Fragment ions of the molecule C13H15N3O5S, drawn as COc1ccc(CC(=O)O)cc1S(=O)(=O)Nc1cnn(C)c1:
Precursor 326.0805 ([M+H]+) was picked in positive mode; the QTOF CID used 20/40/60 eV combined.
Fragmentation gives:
326.0809, 100.0; 96.0563, 67.1; 280.0759, 59.6; 97.0640, 45.0; 229.0172, 10.5; 91.0549, 6.0; 262.1192, 4.9; 77.0393, 3.5; 89.0391, 3.4; 121.0656, 3.4; 79.0548, 3.0; 107.0498, 2.8; 69.0455, 2.7; 231.1009, 2.1; 181.0503, 2.0; 184.0881, 2.0
